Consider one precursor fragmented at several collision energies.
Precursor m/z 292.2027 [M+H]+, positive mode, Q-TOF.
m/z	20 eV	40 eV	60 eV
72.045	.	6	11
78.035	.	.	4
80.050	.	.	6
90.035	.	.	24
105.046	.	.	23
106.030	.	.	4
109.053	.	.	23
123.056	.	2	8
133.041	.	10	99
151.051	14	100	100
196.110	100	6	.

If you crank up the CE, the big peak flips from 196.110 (C9H14N3O2+) to 151.051 (C7H7N2O2+).
Q: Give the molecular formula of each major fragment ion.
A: 196.110 C9H14N3O2+; 151.051 C7H7N2O2+; 133.041 C7H5N2O+; 109.053 C6H7NO+; 105.046 C6H5N2+; 90.035 C6H4N+; 72.045 C3H6NO+
Q: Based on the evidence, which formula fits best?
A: C16H25N3O2
Q: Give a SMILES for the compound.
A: C1CC(C)CCC1Oc1cc(CNC(=O)N(C)C)ccn1
